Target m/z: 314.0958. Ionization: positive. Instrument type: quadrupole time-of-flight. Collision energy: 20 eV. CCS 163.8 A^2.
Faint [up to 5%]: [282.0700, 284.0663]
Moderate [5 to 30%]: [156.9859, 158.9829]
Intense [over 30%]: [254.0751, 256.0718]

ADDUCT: [M+H]+
NEUTRAL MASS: 313.0881
FORMULA: C15H17ClFNO3
FRAGMENTS: 282.0700 C14H14ClFNO2+, 254.0751 C13H14ClFNO+, 156.9859 C7H3ClFO+
SMILES: COC(=O)C1(NC(=O)c2c(F)cccc2Cl)CCCCC1
